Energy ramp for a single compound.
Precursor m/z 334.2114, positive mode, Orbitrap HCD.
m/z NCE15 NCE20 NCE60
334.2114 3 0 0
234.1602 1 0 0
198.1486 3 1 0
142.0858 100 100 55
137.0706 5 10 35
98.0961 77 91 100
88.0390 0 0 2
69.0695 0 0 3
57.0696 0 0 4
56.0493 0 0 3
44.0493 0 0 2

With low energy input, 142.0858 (C7H12NO2+) is the prominent product ion; with high energy input, 98.0961 (C6H12N+) is.
Ionization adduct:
[M+H]+
For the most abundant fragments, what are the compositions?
142.0858 C7H12NO2+; 137.0706 C7H9N2O+; 98.0961 C6H12N+
Formula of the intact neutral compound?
C18H27N3O3
Which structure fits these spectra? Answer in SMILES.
CC(C)(C)OC(=O)N1CCC(COc2cc3c(nn2)CCC3)CC1
Name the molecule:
tert-butyl 4-({5H,6H,7H-cyclopenta[c]pyridazin-3-yloxy}methyl)piperidine-1-carboxylate
